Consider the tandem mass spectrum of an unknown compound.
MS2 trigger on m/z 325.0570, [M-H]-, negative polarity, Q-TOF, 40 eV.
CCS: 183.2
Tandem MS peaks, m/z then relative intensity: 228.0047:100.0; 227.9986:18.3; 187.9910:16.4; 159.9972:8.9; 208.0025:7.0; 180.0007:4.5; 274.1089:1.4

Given [M-H]-, one obtains M = 325.0570 + 1.0073 = 326.0643 Da.
At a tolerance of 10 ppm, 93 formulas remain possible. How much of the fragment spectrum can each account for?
C13H12F2N4O2S -1.9 ppm, 99%
C15H13ClF2N2O2 +2.8 ppm, 99%
C14H13F2N2O3P +3.3 ppm, 95%
C14H16FN2O2PS -3.5 ppm, 99%
Candidates C15H13ClF2N2O2 and C13H12F2N4O2S share identical fragment coverage; final call C15H13ClF2N2O2 (+2.8 ppm, RDBE 9).
How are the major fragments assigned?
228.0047 C10H5ClF2NO-, loss of C5H7NO
187.9910 C10H3ClNO-, loss of C5H9F2NO
180.0007 C9H4ClFN-, loss of C6H8FNO2
Cleavage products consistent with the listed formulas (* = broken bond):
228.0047 *Oc1cc(C(F)F)nc2ccc(Cl)cc12
187.9910 *COc1cc(*)nc2ccc(Cl)cc12
Hence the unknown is O=C(COc1cc(C(F)F)nc2ccc(Cl)cc12)NC1CC1, corresponding to C15H13ClF2N2O2.
Positional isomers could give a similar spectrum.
